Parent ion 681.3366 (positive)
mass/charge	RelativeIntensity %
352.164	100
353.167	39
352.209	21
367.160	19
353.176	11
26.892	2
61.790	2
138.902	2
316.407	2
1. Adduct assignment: [2M+Na]+
2. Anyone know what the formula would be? C18H23N3O3
3. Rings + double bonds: 9
4. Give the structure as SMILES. Cc1cc(C(=O)Nc2ccc(OCC3CCOCC3)cc2)nn1C
5. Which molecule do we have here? 1,5-dimethyl-N-{4-[(oxan-4-yl)methoxy]phenyl}-1H-pyrazole-3-carboxamide
6. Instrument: Bruker timsTOF Pro 2
7. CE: 60 eV
8. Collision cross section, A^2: 280.3
